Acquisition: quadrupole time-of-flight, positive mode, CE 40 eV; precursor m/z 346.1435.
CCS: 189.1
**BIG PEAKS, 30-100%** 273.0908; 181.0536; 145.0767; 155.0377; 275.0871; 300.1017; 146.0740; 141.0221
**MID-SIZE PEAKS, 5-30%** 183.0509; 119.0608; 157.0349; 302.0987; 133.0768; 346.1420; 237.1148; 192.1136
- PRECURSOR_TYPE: [M+H]+
- Candidate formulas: C22H19NO3 (-0.8 ppm), C14H23N3O5S (+1.1 ppm), C17H20ClN5O (+1.7 ppm), C13H26Cl2FN3O2 (-6.9 ppm), C11H25Cl2N5O3 (+8.1 ppm); 64 CHNOPSFCl formulas within 10 ppm
- Anyone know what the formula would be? C17H20ClN5O
- What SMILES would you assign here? CCNC(=O)c1cc(N2CCN(c3ccc(Cl)cn3)CC2)ccn1
